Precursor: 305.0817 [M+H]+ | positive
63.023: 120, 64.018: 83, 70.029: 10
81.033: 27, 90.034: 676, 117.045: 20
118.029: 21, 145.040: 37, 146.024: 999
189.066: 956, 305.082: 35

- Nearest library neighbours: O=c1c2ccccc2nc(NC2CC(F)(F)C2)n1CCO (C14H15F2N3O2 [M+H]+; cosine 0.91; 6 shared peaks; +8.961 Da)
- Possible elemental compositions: C10H6F2N10 (-0.2 ppm), C12H12N6O2S (+0.6 ppm), C11H22ClFO2S2 (+3.4 ppm), C11H16F4O3S (-4.0 ppm); 35 CHNOPSFCl formulas within 5 ppm
- Provide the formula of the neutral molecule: C12H12N6O2S
- Detected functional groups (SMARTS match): thioether; benzene ring; pyrimidine
- Please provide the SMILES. Cn1nnnc1SCCn1c(=O)[nH]c2ccccc2c1=O
- MS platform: Orbitrap ID-X, MSn scans merged into one pseudo-MS2
- Energy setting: stepped or merged NCE 15/20/40/60
